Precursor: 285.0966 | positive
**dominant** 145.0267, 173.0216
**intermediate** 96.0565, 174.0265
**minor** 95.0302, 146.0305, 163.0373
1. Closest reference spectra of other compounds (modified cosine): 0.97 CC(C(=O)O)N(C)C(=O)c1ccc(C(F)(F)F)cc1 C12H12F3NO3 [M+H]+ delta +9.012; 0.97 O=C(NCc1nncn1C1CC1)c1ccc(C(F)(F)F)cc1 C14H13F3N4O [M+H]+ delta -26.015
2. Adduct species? [M+H]+
3. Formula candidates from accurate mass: C9H12F4N4O2 (-1.1 ppm), C12H11F3N4O (+2.9 ppm), C11H16ClF3N2O (-3.5 ppm), C9H12N6O5 (+8.5 ppm), C7H14F2N6O2S (+9.2 ppm); 34 CHNOPSFCl formulas within 10 ppm
4. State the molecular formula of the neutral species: C12H11F3N4O
5. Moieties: amide, benzene ring, trifluoromethyl
6. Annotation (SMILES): Cc1nc(CNC(=O)c2ccc(C(F)(F)F)cc2)n[nH]1
7. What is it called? N-[(5-methyl-1H-1,2,4-triazol-3-yl)methyl]-4-(trifluoromethyl)benzamide
8. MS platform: Bruker timsTOF Pro 2
9. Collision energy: 40 eV
10. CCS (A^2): 166.6
